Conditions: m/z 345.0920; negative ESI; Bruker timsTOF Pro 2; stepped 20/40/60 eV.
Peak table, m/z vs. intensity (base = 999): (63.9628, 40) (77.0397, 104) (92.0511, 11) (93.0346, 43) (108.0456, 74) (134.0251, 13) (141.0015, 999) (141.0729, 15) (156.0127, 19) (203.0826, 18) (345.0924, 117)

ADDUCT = [M-H]-
FORMULA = C17H18N2O4S
GROUPS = amide, phenol, sulfonamide, benzene ring, pyrrolidine
SMILES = O=C(Nc1ccccc1O)C1CCCN1S(=O)(=O)c1ccccc1
NAME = (2S)-1-(benzenesulfonyl)-N-(2-hydroxyphenyl)pyrrolidine-2-carboxamide
